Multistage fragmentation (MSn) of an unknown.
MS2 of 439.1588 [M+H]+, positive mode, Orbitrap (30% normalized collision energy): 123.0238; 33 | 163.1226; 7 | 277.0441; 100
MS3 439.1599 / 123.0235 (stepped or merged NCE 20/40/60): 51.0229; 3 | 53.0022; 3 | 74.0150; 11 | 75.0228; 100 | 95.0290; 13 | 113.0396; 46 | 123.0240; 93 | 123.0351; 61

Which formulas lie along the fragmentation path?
C23H24FN4O2S+, minus C16H20N4OS gives C7H4FO+
formula: C23H23FN4O2S
smiles: O=C(Nc1nc(CCC(=O)N2CCN(c3ccccc3)CC2)cs1)c1ccc(F)cc1
